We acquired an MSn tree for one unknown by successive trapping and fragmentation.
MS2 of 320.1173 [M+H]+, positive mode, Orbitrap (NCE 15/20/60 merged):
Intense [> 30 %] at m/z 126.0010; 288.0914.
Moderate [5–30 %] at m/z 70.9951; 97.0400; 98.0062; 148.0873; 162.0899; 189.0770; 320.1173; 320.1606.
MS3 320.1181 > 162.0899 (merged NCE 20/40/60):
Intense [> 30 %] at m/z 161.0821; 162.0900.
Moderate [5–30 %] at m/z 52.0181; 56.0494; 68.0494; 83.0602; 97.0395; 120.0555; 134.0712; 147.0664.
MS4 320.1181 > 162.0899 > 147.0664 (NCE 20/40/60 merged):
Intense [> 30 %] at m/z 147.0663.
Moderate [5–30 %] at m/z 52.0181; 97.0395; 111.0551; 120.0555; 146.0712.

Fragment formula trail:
C14H18N5O2S+ -(C6H8NO2S)-> C8H10N4+ -(CH3)-> C7H7N4+
{"formula": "C14H17N5O2S", "smiles": "COCc1ncsc1C(=O)N1CCN(c2cnccn2)CC1"}
